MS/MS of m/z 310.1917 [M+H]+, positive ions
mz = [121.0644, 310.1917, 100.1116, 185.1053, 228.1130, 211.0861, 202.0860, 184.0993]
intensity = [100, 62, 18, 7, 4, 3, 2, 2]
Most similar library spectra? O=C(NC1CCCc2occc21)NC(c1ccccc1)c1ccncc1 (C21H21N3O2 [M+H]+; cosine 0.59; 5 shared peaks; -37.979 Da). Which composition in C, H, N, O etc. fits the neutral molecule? C19H23N3O. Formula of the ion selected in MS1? C19H24N3O+. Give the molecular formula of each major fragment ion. 228.1130 C13H14N3O+; 211.0861 C13H11N2O+; 100.1116 C6H14N+. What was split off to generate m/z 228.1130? C6H10. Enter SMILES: O=C(Nc1ccc(Nc2ccccc2)cc1)NC1CCCCC1. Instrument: Orbitrap ID-X. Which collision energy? NCE 20%.
